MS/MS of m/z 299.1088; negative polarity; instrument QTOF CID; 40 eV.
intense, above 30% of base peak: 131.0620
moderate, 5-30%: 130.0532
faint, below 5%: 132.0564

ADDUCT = [M-H]-
CANDIDATE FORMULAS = C14H16N6S (+1.2 ppm), C11H23ClFN2O2P (-3.0 ppm), C16H16F4O (+7.8 ppm); 40 CHNOPSFCl formulas within 10 ppm
FORMULA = C14H16N6S
GROUPS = thioether, benzene ring, pyrazole
SMILES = c1(C)ccc(-n2nnnc2SCCCc2cn[nH]c2)cc1
